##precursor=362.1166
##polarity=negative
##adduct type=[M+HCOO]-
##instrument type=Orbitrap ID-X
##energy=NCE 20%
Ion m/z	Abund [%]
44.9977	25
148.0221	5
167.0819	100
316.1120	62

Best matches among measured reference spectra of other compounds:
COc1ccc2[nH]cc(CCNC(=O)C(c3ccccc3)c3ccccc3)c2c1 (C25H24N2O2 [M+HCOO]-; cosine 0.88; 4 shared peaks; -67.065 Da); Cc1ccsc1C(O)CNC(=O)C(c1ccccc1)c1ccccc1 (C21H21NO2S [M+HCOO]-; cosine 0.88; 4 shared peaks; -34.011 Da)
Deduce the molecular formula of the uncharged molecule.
C16H19N3O2S
Give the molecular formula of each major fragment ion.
316.1120 C16H18N3O2S-; 167.0819 C8H11N2O2-; 148.0221 C8H6NS-
What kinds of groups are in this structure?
amide, benzene ring
Assigned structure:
NC(=O)C1CCCCC1NC(=O)Cc1nsc2ccccc12
